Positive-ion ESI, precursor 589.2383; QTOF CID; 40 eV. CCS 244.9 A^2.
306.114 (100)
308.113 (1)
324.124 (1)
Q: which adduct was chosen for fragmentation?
[2M+Na]+
Proposed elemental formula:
C14H21NO3S
